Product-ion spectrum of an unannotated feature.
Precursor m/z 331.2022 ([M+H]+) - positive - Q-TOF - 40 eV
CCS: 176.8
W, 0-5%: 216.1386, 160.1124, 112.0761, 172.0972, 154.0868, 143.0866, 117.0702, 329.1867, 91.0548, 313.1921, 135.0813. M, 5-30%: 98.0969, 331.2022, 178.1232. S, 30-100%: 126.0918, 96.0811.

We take [M+H]+, so the intact neutral weighs 331.2022 - 1.0073 = 330.1949 Da.
Accurate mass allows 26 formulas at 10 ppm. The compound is C19H26N2O3 (+1.8 ppm, 8 rings plus double bonds).
Fragment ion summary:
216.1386 C14H18NO+, loss of C5H9NO2
178.1232 C11H16NO+, loss of C8H11NO2
160.1124 C11H14N+, loss of C8H13NO3
126.0918 C7H12NO+, loss of C12H15NO2
98.0969 C6H12N+, loss of C13H15NO3
96.0811 C6H10N+, loss of C13H17NO3
Which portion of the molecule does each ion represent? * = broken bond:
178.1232 *N1CCOC(C)(c2ccccc2)C1
126.0918 *C1CN2CCCC2CO1
98.0969 *CC1CCCN1C*
96.0811 *CC1CCCN1C*
Taken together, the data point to CC1(c2ccccc2)CN(C(=O)C2CN3CCCC3CO2)CCO1 (C19H26N2O3).
